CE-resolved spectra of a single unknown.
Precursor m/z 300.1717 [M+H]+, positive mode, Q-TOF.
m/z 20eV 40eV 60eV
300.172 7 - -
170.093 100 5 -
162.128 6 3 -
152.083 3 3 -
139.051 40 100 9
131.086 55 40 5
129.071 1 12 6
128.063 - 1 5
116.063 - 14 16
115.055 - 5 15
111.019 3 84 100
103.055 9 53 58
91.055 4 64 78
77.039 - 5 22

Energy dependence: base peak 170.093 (C7H12N3O2+) at low CE -> 111.019 (C4H3N2O2+) at high CE.
Annotated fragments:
170.093 C7H12N3O2+; 139.051 C6H7N2O2+; 131.086 C10H11+; 129.071 C10H9+; 116.063 C9H8+; 115.055 C9H7+; 111.019 C4H3N2O2+; 103.055 C8H7+
What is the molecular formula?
C17H21N3O2
Identify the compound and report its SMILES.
CCOc1cc(C(=O)N(C)CC2(c3ccccc3)CC2)n[nH]1
Chemical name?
5-ethoxy-N-methyl-N-[(1-phenylcyclopropyl)methyl]-1H-pyrazole-3-carboxamide
